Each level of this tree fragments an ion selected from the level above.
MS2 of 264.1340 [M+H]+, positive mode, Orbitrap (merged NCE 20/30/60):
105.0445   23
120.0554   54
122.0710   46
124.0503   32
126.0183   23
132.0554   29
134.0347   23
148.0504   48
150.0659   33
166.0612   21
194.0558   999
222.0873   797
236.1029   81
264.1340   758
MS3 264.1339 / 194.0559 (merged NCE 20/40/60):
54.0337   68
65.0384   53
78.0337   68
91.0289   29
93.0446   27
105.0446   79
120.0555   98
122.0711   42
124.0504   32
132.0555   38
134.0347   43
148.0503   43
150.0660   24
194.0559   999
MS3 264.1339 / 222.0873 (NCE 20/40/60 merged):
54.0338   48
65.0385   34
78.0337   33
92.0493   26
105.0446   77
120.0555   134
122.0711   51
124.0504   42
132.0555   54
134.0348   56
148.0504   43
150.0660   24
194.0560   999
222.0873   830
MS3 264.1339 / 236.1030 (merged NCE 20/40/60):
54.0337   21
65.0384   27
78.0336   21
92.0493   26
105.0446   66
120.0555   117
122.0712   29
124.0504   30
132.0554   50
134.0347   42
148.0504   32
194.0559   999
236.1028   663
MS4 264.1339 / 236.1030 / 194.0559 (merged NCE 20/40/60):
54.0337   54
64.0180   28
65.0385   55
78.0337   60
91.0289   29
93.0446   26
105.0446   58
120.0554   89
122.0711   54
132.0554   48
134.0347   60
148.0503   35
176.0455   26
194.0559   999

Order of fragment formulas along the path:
C13H18N3O3+, minus C5H10 gives C8H8N3O3+
C13H18N3O3+, minus C3H6 gives C10H12N3O3+
C13H18N3O3+, minus C2H4 gives C11H14N3O3+, minus C3H6 gives C8H8N3O3+
formula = C13H17N3O3
smiles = c12[nH]c(=O)cc(C(=O)OCC)c1c(C)nn2C(C)C
